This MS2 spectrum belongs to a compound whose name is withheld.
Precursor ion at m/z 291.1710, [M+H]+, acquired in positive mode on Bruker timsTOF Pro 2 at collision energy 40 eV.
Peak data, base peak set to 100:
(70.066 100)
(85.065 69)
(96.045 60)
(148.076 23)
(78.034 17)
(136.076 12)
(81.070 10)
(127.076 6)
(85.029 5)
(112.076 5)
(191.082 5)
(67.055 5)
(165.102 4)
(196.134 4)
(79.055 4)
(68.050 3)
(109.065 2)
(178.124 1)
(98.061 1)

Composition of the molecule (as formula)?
C16H22N2O3
What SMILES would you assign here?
O=C(CC1CCCCO1)N1CCC(Oc2ccccn2)C1
Library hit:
2-(oxan-2-yl)-1-[3-(pyridin-2-yloxy)pyrrolidin-1-yl]ethan-1-one
